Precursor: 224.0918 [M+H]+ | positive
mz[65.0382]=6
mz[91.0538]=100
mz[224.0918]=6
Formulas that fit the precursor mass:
C11H13NO4 (+0.3 ppm), C9H15F2NOS (+1.3 ppm), C6H14ClN5O2 (+4.1 ppm), C8H14FNO5 (-4.8 ppm)
Molecular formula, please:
C11H13NO4
Identify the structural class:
Organic acids and derivatives > Carboxylic acids and derivatives
Annotation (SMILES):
NC(CC(=O)OCc1ccccc1)C(=O)O
Annotated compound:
H-Asp(OBzl)-OH
Which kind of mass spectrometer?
Orbitrap ID-X
CE:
merged NCE 15/20/60
